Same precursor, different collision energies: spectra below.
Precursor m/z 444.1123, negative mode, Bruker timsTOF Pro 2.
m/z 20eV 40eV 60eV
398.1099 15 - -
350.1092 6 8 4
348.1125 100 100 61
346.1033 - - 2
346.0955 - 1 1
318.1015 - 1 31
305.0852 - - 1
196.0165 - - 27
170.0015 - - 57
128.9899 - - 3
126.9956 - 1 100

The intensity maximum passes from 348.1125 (C17H19ClN3O3-) at low energy to 126.9956 (C6H4ClO-) at high energy.
ADDUCT: [M+HCOO]-
FRAGMENTS: 398.1099 C18H19ClF2N3O3-; 348.1125 C17H19ClN3O3-; 318.1015 C16H17ClN3O2-; 170.0015 C7H5ClNO2-; 126.9956 C6H4ClO-
FORMULA: C18H20ClF2N3O3
SMILES: FC(F)Oc1ccc(Cl)cc1C(=O)NC1CCc2c(nc(C)n2CCO)C1
